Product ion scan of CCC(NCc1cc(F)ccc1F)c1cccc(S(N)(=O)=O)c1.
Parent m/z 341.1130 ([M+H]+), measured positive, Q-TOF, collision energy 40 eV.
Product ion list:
77.0387 (4, C6H5+), 79.0543 (10, C6H7+), 106.0654 (6, C7H8N+), 117.0701 (10, C9H9+), 118.0777 (8, C9H10+), 127.0356 (24, C7H5F2+), 170.0276 (100, C7H8NO2S+), 172.0249 (6)
